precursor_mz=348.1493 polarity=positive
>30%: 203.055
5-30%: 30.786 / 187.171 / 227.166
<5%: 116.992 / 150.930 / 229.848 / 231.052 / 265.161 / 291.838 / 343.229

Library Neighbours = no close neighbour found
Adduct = [M+H]+
Formula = C16H21N5O2S
Fragments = 203.055 C9H7N4O2+
Rdbe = 9
Smiles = CSC1CCCCN(C(=O)c2cnn(-c3ccc(=O)[nH]n3)c2C)C1
Name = 6-{5-methyl-4-[3-(methylsulfanyl)azepane-1-carbonyl]-1H-pyrazol-1-yl}-2,3-dihydropyridazin-3-one
Instrument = Bruker timsTOF Pro 2
Collision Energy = 20 eV
Ccs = 266.6
